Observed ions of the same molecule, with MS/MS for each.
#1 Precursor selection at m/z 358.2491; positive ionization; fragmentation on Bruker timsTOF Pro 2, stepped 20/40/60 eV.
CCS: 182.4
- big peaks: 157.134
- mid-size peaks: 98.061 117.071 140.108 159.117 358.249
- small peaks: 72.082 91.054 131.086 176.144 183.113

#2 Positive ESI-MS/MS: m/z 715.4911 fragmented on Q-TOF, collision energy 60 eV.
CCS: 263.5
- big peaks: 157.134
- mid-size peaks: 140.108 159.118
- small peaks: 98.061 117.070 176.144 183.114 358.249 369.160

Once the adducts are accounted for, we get 357.2418 from 358.2491 as [M+H]+; 357.2419 from 715.4911 as [2M+H]+.
- What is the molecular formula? C21H31N3O2
- Top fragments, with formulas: from the [M+H]+ precursor, 159.117 C12H15+, 157.134 C8H17N2O+, 140.108 C8H14NO+, 117.071 C9H9+, 98.061 C5H8NO+
- What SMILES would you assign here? c1ccc2c(c1)CCC(CNC(=O)NCC1CC(=O)N(CCC)C1)CC2
- State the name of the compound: 3-[(5-oxo-1-propylpyrrolidin-3-yl)methyl]-1-({6,7,8,9-tetrahydro-5H-benzo[7]annulen-7-yl}methyl)urea
